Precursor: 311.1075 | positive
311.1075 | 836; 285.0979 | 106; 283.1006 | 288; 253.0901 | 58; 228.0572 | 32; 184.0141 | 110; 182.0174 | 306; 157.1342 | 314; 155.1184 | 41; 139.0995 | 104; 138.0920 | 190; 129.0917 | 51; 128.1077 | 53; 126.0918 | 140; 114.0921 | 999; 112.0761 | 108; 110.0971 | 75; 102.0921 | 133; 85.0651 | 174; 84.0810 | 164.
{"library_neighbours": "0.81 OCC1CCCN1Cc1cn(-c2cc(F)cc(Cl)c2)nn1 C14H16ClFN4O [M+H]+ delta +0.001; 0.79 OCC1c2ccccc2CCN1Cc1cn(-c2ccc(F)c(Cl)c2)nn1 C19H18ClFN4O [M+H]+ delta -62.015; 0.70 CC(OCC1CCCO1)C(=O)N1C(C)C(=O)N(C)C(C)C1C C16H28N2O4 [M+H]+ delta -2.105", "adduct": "[M+H]+", "formula": "C14H16ClFN4O", "fragments": "114.0921 C6H12NO+; 112.0761 C6H10NO+; 102.0921 C5H12NO+; 85.0651 C5H9O+; 84.0810 C5H10N+", "name": "[(2S)-1-{[1-(3-chloro-4-fluorophenyl)-1H-1,2,3-triazol-4-yl]methyl}pyrrolidin-2-yl]methanol", "smiles": "Fc1ccc(-n2cc(CN3CCCC3CO)nn2)cc1Cl", "instrument": "Bruker timsTOF Pro 2", "collision_energy": "20 eV", "ccs": "174.9"}
